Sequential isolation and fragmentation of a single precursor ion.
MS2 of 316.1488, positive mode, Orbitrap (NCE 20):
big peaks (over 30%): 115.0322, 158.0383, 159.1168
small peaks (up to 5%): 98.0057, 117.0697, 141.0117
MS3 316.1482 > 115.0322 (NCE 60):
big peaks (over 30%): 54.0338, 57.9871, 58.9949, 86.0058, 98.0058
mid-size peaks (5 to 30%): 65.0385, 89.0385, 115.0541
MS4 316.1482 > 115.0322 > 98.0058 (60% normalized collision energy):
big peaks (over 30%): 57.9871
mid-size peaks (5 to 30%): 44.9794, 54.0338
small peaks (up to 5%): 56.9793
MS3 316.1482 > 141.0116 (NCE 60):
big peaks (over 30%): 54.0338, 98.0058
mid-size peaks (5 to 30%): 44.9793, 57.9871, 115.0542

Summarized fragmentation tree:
C17H22N3OS+ -(C13H15NO)-> C4H7N2S+ -(H3N)-> C4H4NS+
C17H22N3OS+ -(C12H17N)-> C5H5N2OS+
Q: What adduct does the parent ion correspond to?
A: [M+H]+
Q: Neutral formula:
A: C17H21N3OS
Q: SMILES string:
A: CC1(C)CCC(NC(=O)NCc2nccs2)c2ccccc21
